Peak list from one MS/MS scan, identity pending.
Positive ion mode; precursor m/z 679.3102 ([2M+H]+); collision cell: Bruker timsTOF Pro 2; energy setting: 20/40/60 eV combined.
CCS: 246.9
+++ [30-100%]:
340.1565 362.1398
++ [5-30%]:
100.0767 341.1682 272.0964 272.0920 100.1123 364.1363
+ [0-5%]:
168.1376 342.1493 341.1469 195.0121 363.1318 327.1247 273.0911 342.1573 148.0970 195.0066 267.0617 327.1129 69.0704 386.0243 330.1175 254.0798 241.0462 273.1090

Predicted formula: C17H25NO4S. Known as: N-(1-cyclopropylethyl)-4-(4-methanesulfonylphenoxy)-N-methylbutanamide. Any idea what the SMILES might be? CC(C1CC1)N(C)C(=O)CCCOc1ccc(S(C)(=O)=O)cc1.
